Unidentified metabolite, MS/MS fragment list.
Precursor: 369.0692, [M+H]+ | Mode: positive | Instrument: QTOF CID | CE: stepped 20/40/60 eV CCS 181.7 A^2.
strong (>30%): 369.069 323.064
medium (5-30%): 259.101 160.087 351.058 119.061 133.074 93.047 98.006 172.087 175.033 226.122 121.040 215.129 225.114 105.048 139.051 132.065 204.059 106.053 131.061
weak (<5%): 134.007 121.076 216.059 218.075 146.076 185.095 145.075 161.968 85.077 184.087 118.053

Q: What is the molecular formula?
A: C14H16N4O4S2
Q: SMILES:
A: Cc1nc(S(=O)(=O)N2CCN(c3cccc(C(=O)O)n3)CC2)cs1
